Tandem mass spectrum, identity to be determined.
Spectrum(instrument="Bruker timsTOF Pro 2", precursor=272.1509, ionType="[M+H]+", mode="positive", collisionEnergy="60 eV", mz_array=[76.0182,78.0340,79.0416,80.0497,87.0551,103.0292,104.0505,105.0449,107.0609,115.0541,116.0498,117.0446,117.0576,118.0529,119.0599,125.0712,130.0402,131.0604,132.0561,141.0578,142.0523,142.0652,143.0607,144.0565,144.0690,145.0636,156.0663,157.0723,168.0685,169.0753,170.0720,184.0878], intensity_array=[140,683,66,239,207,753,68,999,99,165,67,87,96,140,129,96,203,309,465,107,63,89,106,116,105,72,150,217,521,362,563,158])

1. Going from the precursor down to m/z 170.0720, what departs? C4H10N2O
2. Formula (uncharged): C14H17N5O
3. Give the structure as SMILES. N#Cc1ncccc1N1CCC(N2CCNC2=O)CC1
